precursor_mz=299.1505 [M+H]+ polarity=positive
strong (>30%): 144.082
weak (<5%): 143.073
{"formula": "C16H18N4O2", "fragments": "144.082 C10H10N+", "smiles": "CC(NC(=O)CCc1cn(C)c2ccccc12)c1ncon1", "instrument": "Bruker timsTOF Pro 2", "collision_energy": "40 eV", "ccs": "163.4"}
